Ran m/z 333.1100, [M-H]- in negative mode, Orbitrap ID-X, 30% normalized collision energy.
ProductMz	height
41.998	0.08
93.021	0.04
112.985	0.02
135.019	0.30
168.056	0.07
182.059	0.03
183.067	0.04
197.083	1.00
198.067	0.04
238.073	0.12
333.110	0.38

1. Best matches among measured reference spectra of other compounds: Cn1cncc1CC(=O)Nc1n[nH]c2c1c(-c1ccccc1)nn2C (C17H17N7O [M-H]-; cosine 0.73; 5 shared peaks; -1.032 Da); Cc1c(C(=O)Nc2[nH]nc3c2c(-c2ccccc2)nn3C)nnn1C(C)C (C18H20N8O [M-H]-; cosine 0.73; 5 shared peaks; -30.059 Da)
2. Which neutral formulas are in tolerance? C22H16F2O (+1.1 ppm), C17H14N6O2 (-1.6 ppm), C16H18N2O6 (+2.4 ppm), C9H16ClFN10O (-2.5 ppm); 39 CHNOPSFCl formulas within 5 ppm
3. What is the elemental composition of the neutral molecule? C17H14N6O2
4. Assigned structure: c1(NC(=O)c2cncc(O)c2)[nH]nc2c1c(-c1ccccc1)nn2C
